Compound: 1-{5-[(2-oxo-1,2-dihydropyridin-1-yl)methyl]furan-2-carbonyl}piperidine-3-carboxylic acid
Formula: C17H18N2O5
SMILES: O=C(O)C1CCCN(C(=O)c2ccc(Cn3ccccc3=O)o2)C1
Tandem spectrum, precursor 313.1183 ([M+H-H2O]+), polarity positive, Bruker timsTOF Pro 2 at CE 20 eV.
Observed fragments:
(218.0832 1.00) C12H12NO3+
(190.0878 0.27) C11H12NO2+
(81.0342 0.08) C5H5O+
(202.0500 0.06) C11H8NO3+
(219.0806 0.03)
(94.0678 0.03)
(202.0395 0.03)
(236.0960 0.02)
(219.0923 0.02)
CCS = 164.7
